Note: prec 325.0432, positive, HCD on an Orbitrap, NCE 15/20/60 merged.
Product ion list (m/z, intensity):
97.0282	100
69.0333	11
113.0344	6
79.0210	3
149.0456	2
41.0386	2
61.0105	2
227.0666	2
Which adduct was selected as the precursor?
[M+H]+
Which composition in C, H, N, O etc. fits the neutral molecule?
C9H13N2O9P
Top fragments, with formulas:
113.0344 C4H5N2O2+, 97.0282 C5H5O2+, 69.0333 C4H5O+
Identify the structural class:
Nucleosides, nucleotides, and analogues > Pyrimidine nucleotides > Pyrimidine ribonucleotides
Compound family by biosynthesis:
Carbohydrates / Nucleosides / Pyrimidine nucleos(t)ides
Does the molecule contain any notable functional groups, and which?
alcohol; phosphate; pyrimidine
Proposed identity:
Uridine 5'-monophosphate
Q: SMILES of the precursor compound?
O=c1ccn(C2OC(COP(=O)(O)O)C(O)C2O)c(=O)[nH]1
Has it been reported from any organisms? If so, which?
Homo sapiens, Caenorhabditis elegans, Escherichia coli
